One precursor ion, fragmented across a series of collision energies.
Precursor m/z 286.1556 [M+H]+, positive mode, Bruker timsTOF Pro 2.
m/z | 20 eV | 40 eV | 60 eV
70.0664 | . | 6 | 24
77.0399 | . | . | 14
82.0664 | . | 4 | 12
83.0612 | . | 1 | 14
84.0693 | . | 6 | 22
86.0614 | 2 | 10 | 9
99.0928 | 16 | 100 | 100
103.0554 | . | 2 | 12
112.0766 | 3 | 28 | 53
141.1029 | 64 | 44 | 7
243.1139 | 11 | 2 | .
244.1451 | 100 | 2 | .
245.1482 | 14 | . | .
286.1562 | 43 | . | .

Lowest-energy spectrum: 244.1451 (C14H18N3O+) on top. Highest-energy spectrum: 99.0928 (C5H11N2+) on top.
Give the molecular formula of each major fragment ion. 244.1451 C14H18N3O+; 243.1139 C14H15N2O2+; 141.1029 C7H13N2O+; 112.0766 C6H10NO+; 99.0928 C5H11N2+; 84.0693 C4H8N2+; 83.0612 C4H7N2+; 82.0664 C5H8N+. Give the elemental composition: C16H19N3O2. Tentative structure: CC(=O)N1CCN(Cc2cc(-c3ccccc3)on2)CC1.
